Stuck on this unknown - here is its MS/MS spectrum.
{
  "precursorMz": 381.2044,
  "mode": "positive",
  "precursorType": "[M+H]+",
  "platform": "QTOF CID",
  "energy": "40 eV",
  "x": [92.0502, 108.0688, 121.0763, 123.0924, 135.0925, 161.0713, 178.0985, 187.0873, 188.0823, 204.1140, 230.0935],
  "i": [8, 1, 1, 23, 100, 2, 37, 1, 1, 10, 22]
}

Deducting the [M+H]+ adduct from the precursor gives 381.2044 - 1.0073 = 380.1971 Da.
Accurate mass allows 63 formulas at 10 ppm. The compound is C20H24N6O2 (+2.8 ppm, 12 rings plus double bonds).
What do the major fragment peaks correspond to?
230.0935 C12H12N3O2+, loss of C8H13N3
204.1140 C11H14N3O+, loss of C9H11N3O
178.0985 C9H12N3O+, loss of C11H13N3O
135.0925 C8H11N2+, loss of C12H14N4O2
123.0924 C7H11N2+, loss of C13H14N4O2
92.0502 C6H6N+, loss of C14H19N5O2
Final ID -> CN(C)c1ncccc1CNC(=O)N1CCN(c2nc3ccccc3o2)CC1 | C20H24N6O2
